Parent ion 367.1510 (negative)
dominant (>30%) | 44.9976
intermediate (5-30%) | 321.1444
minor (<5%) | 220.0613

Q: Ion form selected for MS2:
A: [M+HCOO]-
Q: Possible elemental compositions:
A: C16H22N2O5 (-0.2 ppm), C17H26N2S2 (-2.9 ppm), C13H23FN2O6 (-3.8 ppm); 17 CHNOPSFCl formulas within 5 ppm
Q: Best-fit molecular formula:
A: C16H22N2O5
Q: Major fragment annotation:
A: 321.1444 C16H21N2O5-; 220.0613 C11H10NO4-; 44.9976 CHO2-
Q: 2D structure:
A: CC(O)(CNC(=O)NC1CCOCC1)c1ccc2c(c1)OCO2
Q: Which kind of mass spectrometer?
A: Orbitrap ID-X
Q: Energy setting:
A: NCE 20%
